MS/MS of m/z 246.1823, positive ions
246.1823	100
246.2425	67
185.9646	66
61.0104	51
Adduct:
[M+Na]+
Candidate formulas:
C14H25NO (-2.4 ppm), C7H22FN7 (+4.5 ppm)
So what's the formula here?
C14H25NO
MS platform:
Orbitrap ID-X
Which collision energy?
NCE 20/30/60 merged
